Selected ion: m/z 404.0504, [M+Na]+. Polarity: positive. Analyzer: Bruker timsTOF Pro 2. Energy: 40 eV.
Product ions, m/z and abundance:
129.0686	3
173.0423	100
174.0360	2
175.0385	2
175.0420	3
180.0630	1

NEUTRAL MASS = 381.0606
FORMULA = C19H15N3O2S2
PRECURSOR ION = C19H15N3NaO2S2+
SMILES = C(C(=O)NC(c1ccccc1)c1cccs1)n1cnc2ccsc2c1=O
